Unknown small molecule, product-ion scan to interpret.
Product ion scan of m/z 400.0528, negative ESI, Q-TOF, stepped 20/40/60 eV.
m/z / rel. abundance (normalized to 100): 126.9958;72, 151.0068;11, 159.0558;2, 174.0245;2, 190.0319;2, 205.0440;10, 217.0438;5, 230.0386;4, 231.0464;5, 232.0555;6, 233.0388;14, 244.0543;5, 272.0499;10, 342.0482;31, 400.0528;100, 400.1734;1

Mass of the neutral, [M-H]- basis: 400.0528 + 1.0073 = 401.0601 Da
10 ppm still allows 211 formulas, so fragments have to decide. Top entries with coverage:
C19H16ClN3O3S 0.0 ppm, 100%
C25H8FN3O2 +0.1 ppm, 100%
C11H12ClN9O6 +0.4 ppm, 100%
C17H9F6N3O2 +0.5 ppm, 100%
C10H9F6N9S -1.3 ppm, 100%
Coverage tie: C19H16ClN3O3S and C25H8FN3O2. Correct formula C19H16ClN3O3S, mass error 0.0 ppm, RDBE 13.
Sub-formulas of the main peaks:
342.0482 C17H13ClN3OS-, loss of C2H2O2
272.0499 C13H10N3O2S-, loss of C6H5ClO
244.0543 C12H10N3OS-, loss of C7H5ClO2
233.0388 C11H9N2O2S-, loss of C8H6ClNO
232.0555 C11H10N3OS-, loss of C8H5ClO2
217.0438 C11H9N2OS-, loss of C8H6ClNO2
205.0440 C10H9N2OS-, loss of C9H6ClNO2
126.9958 C6H4ClO-, loss of C13H11N3O2S
Structure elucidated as c1cc(OCC(=O)Nc2nc(-c3ccc(NC(C)=O)cc3)cs2)ccc1Cl; its formula is C19H16ClN3O3S.
